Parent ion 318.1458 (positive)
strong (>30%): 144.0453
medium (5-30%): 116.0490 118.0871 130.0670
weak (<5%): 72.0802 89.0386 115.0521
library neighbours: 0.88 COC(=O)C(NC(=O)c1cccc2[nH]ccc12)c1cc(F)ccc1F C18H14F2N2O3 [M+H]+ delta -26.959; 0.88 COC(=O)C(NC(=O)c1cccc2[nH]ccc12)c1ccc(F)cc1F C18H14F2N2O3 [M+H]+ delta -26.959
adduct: [M+H]+
formula: C16H19N3O4
fragments: 144.0453 C9H6NO+; 118.0871 C5H12NO2+; 116.0490 C8H6N+
smiles: c1(C(=O)NCC(=O)N(CC(=O)O)C(C)C)cc2ccccc2[nH]1
instrument: Bruker timsTOF Pro 2
collision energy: 40 eV
ccs: 177.3
